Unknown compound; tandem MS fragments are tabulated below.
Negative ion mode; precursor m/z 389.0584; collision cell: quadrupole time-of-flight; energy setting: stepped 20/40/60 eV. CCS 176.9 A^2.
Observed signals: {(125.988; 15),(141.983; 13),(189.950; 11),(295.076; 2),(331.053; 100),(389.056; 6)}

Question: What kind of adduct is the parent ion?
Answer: [M-H]-
Question: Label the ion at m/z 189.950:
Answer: C6H3ClO3S-
Question: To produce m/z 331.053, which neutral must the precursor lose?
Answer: C2H2O2
Question: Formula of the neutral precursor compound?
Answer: C15H19ClN2O6S
Question: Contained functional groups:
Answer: carboxylic acid; amide; sulfonamide; benzene ring; piperidine; aryl chloride
Question: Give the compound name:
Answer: 2-(2-chloro-4-{[3-(methylcarbamoyl)piperidin-1-yl]sulfonyl}phenoxy)acetic acid
Question: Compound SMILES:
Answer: CNC(=O)C1CCCN(S(=O)(=O)c2ccc(OCC(=O)O)c(Cl)c2)C1
